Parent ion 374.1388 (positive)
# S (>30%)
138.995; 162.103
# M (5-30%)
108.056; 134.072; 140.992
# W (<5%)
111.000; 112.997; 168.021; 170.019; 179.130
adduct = [M+H]+
neutral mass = 373.1306
formula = C18H20ClN5O2
name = 2-[(2-chlorophenyl)formamido]-N-[1-(pyrimidin-2-yl)piperidin-3-yl]acetamide
smiles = O=C(CNC(=O)c1ccccc1Cl)NC1CCCN(c2ncccn2)C1
instrument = Bruker timsTOF Pro 2
collision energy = 40 eV
ccs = 178.3
